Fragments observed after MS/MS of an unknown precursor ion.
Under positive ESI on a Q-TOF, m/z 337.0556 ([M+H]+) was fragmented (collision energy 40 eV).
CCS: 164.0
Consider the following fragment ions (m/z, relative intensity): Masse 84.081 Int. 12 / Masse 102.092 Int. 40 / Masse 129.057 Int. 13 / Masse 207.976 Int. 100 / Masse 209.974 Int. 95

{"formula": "C15H17BrN2O2", "smiles": "c1(CC(=O)N(CCO)C2CC2)c[nH]c2cccc(Br)c12", "name": "2-(4-bromo-1H-indol-3-yl)-N-cyclopropyl-N-(2-hydroxyethyl)acetamide"}
